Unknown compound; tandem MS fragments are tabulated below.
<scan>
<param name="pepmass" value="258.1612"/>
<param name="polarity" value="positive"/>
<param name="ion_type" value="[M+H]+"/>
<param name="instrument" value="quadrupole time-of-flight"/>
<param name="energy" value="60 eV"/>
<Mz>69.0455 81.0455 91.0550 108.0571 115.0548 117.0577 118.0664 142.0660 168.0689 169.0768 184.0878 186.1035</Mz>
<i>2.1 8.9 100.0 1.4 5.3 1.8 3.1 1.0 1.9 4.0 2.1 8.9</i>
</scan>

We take [M+H]+, so the intact neutral weighs 258.1612 - 1.0073 = 257.1539 Da.
Tolerance 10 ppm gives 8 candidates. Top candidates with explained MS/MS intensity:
C12H20FN3O2 -0.1 ppm, 82%
C13H24NO2P -2.1 ppm, 91%
C15H19N3O +4.3 ppm, 100%
C12H23N3OS -8.8 ppm, 80%
The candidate C15H19N3O wins on explained fragment intensity; error +4.3 ppm, RDBE 8.
Main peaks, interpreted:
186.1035 C11H12N3+, loss of C4H8O
169.0768 C11H9N2+, loss of C4H11NO
91.0550 C7H7+, loss of C8H13N3O; benzyl/tropylium
81.0455 C4H5N2+, loss of C11H15NO
Proposed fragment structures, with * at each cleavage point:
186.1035 *Nc1ccnc(Cc2ccccc2)n1
169.0768 *c1ccnc(Cc2ccccc2)n1
91.0550 *Cc1ccccc1
81.0455 *c1ccnc(*)n1
Output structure CC(CCO)Nc1ccnc(Cc2ccccc2)n1, formula C15H19N3O.
